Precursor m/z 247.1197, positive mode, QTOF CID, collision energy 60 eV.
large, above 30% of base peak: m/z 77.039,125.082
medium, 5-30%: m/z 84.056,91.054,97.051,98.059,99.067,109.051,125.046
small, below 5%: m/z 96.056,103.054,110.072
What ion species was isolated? [M+H]+
Precursor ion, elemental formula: C12H15N4O2+
Loss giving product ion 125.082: C7H6O2
Elemental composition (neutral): C12H14N4O2
What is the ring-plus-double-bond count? 8
Can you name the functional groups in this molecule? amide, benzene ring
Identified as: N-(4-methyl-4H-1,2,4-triazol-3-yl)-2-phenoxypropanamide
What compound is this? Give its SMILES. CC(Oc1ccccc1)C(=O)Nc1nncn1C
